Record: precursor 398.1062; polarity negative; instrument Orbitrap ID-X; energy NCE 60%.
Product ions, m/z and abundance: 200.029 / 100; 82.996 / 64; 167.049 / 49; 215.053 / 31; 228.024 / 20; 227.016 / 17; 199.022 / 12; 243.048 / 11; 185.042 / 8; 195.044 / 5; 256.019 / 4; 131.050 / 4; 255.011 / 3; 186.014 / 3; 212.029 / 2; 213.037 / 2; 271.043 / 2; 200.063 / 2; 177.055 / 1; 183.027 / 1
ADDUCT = [M-H]-
FORMULA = C21H21NO5S
NAME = 4-hydroxy-2-(3-methoxyphenyl)-1-(oxolan-2-ylmethyl)-3-(thiophene-2-carbonyl)-2H-pyrrol-5-one
SMILES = COc1cccc(C2C(C(=O)c3cccs3)=C(O)C(=O)N2CC2CCCO2)c1
